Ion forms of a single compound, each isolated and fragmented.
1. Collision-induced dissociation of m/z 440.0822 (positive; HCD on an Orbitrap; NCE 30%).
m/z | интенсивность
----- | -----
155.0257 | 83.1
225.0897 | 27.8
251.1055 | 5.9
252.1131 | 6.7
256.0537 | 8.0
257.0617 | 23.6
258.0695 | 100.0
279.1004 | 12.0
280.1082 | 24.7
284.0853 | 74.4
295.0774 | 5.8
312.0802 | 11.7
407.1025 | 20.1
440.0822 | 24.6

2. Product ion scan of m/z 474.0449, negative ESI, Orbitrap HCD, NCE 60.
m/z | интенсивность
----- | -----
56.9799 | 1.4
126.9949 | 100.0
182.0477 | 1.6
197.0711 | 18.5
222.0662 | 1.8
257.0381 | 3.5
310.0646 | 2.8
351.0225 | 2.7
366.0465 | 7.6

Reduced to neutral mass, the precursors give 439.0749 from 440.0822 as [M+H]+; 439.0755 from 474.0449 as [M+Cl]-.
formula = C22H18ClN3O3S
fragments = from the [M+Cl]- precursor, 257.0381 C15H10ClO2-, 126.9949 C6H4ClO-
smiles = CC(Oc1cccc(Cl)c1)C(=O)Nc1ccc2c(c1)Sc1ncccc1C(=O)N2C
